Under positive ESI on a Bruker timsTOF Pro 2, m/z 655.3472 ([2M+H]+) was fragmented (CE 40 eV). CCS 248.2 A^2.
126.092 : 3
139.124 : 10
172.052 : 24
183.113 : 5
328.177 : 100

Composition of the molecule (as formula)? C17H21N5O2. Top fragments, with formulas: 328.177 C17H22N5O2+, 183.113 C9H15N2O2+, 172.052 C9H6N3O+, 139.124 C8H15N2+. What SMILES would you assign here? n1cc(C(=O)N2CCC(CC(=O)NC)CC2)cn1-c1cccnc1. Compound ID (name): N-methyl-2-{1-[1-(pyridin-3-yl)-1H-pyrazole-4-carbonyl]piperidin-4-yl}acetamide.
